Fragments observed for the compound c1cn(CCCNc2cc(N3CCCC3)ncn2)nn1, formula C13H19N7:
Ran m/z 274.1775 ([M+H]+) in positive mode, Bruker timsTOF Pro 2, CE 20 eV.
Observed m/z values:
(177.1142 190)
(178.1215 65)
(205.1454 999)
(246.1718 37)
(274.1780 803)
